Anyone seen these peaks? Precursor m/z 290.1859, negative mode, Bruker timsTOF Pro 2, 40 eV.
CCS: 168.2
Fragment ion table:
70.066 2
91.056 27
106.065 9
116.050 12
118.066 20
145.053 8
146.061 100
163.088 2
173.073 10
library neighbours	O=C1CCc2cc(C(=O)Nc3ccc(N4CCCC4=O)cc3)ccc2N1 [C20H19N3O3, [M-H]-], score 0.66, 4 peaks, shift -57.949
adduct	[M-H]-
candidate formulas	C14H24F3N3 (+3.2 ppm), C12H21N9 (+4.1 ppm), C16H25N3O2 (-5.2 ppm), C11H25N5O4 (+8.7 ppm); 8 CHNOPSFCl formulas within 10 ppm
formula	C16H25N3O2
smiles	CNC(=O)c1c(C)cccc1NCC(=O)NC(C)(C)CC
